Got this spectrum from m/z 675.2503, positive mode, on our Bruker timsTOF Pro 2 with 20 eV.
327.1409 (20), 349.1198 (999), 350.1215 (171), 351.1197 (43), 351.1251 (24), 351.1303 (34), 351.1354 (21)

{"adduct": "[2M+Na]+", "formula": "C15H22N2O4S", "groups": "amide, alcohol, sulfonamide, benzene ring, piperidine", "name": "N-(4-{[2-(1-hydroxyethyl)piperidin-1-yl]sulfonyl}phenyl)acetamide", "smiles": "CC(=O)Nc1ccc(S(=O)(=O)N2CCCCC2C(C)O)cc1"}
